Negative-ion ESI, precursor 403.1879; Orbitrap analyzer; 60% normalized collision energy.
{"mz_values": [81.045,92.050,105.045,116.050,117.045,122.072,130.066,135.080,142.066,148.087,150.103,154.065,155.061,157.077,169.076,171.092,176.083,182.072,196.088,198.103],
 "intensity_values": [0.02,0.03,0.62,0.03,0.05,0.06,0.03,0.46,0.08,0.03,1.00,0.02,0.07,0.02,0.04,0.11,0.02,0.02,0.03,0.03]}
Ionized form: [M-H]-
Neutral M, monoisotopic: 404.1961
Empirical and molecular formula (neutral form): C22H24N6O2
Major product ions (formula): 171.092 C11H11N2-, 150.103 C8H12N3-, 142.066 C10H8N-, 135.080 C7H9N3-, 105.045 C6H5N2-
Does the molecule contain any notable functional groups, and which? amide, benzene ring, pyrazole
Can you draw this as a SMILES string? Cn1nc2c(c1NC(=O)C(=O)N1CCc3c(cnn3-c3ccccc3)C1)CCCC2
